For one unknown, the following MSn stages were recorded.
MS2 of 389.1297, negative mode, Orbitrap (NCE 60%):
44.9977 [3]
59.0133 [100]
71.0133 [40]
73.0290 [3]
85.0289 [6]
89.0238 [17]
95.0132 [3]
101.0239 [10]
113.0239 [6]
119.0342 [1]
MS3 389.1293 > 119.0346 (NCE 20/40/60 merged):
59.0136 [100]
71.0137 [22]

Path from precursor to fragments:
C13H25O13- -(C9H18O9)-> C4H7O4-
adduct: [M+HCOO]-
formula: C12H24O11
smiles: OCC(O)C(O)C(OC1OC(CO)C(O)C(O)C1O)C(O)CO
reported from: Helianthus annuus
